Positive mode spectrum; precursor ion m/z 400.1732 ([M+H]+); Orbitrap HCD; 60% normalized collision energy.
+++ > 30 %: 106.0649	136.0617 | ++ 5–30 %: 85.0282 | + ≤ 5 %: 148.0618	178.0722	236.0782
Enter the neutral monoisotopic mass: 399.1655. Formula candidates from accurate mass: C12H26ClF4N5O3 (-0.3 ppm), C18H21N7O4 (+1.1 ppm), C10H22F5N7O4 (+1.5 ppm), C17H25N3O8 (+4.4 ppm); 51 CHNOPSFCl formulas within 5 ppm. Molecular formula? C18H21N7O4. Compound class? Purine nucleosides. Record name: Ab-meca. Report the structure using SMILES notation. CNC(=O)C1OC(n2cnc3c(NCc4ccc(N)cc4)ncnc32)C(O)C1O.
